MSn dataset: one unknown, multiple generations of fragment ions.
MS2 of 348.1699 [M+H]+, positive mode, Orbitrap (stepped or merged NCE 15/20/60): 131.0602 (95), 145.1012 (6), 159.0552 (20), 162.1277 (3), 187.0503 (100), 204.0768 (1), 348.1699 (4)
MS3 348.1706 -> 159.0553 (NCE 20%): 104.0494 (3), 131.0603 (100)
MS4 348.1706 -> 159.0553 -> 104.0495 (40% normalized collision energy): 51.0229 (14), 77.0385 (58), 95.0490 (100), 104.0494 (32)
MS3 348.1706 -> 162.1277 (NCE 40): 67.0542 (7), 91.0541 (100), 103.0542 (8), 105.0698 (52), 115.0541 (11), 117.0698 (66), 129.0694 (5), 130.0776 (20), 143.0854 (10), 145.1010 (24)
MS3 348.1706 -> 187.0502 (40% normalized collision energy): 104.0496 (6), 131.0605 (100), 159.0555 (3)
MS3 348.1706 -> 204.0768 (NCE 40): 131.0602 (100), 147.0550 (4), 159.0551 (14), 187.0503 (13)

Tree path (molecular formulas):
C21H22N3O2+ -(C12H15NO)-> C9H7N2O+ -(C2HNO)-> C7H6N+
C21H22N3O2+ -(C10H6N2O2)-> C11H16N+
C21H22N3O2+ -(C11H15N)-> C10H7N2O2+
C21H22N3O2+ -(C11H12)-> C10H10N3O2+
{"formula": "C21H21N3O2", "smiles": "CC1(C)CN(C(=O)Cn2c(=O)cnc3ccccc32)C1c1ccccc1"}
